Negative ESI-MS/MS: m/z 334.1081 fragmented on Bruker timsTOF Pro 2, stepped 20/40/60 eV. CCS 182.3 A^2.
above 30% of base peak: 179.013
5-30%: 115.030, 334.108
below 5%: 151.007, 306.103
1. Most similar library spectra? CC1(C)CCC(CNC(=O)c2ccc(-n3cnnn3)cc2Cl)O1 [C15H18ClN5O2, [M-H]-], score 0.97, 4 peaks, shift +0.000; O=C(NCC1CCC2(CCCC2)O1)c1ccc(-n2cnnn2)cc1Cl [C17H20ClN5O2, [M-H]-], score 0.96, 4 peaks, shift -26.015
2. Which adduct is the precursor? [M-H]-
3. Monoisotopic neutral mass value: 335.1149
4. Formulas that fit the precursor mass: C20H17NO4 (-1.1 ppm), C15H18ClN5O2 (+1.4 ppm), C12H24ClF2NO3S (+6.1 ppm); 68 CHNOPSFCl formulas within 10 ppm
5. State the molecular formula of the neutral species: C15H18ClN5O2
6. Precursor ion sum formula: C15H17ClN5O2-
7. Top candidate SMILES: CC1(C)OCCC1CNC(=O)c1ccc(-n2cnnn2)cc1Cl
